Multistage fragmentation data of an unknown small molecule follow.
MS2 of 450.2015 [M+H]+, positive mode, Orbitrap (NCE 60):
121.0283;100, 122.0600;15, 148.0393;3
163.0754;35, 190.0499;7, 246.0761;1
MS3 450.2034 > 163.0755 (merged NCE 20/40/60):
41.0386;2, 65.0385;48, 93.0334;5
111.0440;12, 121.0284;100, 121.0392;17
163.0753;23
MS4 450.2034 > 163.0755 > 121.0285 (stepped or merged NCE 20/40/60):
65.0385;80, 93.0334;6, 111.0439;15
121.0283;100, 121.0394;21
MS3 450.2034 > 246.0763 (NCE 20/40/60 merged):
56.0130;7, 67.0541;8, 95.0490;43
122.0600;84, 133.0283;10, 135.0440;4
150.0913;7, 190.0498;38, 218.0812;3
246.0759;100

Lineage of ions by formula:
C25H28N3O5+ -(C15H17N3O3)-> C10H11O2+ -(C3H6)-> C7H5O2+
C25H28N3O5+ -(C12H16N2O)-> C13H12NO4+
- Neutral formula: C25H27N3O5
- Assigned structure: CCCOc1ccc(C(O)=C2C(=O)C(=O)N(CCCn3ccnc3)C2c2ccc(C)o2)cc1
